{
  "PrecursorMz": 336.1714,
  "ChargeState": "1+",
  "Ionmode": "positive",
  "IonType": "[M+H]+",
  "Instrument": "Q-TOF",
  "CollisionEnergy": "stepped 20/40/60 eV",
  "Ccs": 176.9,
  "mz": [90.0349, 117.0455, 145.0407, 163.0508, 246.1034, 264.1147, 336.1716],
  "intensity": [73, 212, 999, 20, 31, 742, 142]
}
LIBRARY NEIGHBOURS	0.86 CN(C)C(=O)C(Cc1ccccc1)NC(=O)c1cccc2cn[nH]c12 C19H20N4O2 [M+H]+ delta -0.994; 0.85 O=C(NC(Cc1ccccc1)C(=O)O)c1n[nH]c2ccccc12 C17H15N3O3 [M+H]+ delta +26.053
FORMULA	C20H21N3O2
PRECURSOR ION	C20H22N3O2+
FRAGMENTS	264.1147 C16H14N3O+; 145.0407 C8H5N2O+; 117.0455 C7H5N2+
SMILES	CC1(C)COC(c2ccccc2)CN1C(=O)c1cn2ccccc2n1
